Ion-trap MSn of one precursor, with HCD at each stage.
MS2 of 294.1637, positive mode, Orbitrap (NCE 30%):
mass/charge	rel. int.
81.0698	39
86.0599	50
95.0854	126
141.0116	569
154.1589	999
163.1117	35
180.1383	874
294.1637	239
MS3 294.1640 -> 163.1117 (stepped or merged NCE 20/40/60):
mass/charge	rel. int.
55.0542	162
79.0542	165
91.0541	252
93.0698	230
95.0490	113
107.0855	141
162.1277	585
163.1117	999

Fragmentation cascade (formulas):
C15H24N3OS+ -(C4H9N3S)-> C11H15O+
Q: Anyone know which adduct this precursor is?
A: [M+H]+
Q: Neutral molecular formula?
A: C15H23N3OS
Q: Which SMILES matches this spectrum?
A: Cc1csc(NC(=O)N2CCCC3(CCCCC3)C2)n1
